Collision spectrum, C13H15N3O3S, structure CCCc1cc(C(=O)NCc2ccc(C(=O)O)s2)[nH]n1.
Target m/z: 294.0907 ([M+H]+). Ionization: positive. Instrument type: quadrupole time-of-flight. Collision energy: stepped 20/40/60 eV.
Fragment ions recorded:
MZ = 141.0011,113.0064,137.0718,97.0115,85.0116
abundance = 100,24,14,10,4
assignment = C6H5O2S+,C5H5OS+,C7H9N2O+,C5H5S+,C4H5S+
Collision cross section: 174.2
